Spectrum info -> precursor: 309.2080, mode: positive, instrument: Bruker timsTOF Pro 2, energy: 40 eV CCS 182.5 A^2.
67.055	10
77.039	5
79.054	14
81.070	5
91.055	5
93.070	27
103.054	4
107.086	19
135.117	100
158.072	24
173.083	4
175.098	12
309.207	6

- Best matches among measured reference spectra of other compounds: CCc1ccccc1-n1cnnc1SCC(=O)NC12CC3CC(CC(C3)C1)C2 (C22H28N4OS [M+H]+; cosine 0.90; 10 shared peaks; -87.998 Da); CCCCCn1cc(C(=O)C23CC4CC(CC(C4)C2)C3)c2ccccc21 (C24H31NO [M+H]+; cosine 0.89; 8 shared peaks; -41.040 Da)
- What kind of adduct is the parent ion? [M+H]+
- Provide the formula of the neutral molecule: C19H24N4
- Notable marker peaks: 77.039 = phenyl
- Predicted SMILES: n1(-c2ccccc2)cnc(CNC2C3CC4CC(C3)CC2C4)n1
